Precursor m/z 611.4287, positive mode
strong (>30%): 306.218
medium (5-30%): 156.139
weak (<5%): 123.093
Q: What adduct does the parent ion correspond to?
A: [2M+H]+
Q: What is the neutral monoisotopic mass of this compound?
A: 305.2103
Q: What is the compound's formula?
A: C17H27N3O2
Q: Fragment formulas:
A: 306.218 C17H28N3O2+, 156.139 C9H18NO+, 123.093 C7H11N2+
Q: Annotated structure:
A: Cc1n[nH]c(C)c1C(C)C(=O)N1CCC(C2CCOCC2)C1
Q: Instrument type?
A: Bruker timsTOF Pro 2
Q: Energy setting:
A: 40 eV
Q: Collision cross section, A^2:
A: 251.0
